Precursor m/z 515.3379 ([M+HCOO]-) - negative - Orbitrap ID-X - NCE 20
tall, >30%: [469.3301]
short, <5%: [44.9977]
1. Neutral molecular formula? C30H46O4
2. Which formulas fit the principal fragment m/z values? 469.3301 C30H45O4-, 44.9977 CHO2-
